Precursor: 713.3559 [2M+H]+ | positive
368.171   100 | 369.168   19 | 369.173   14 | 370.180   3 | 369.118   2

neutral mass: 356.1761
formula: C18H21FN6O
instrument: Bruker timsTOF Pro 2
collision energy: 40 eV
ccs: 249.1
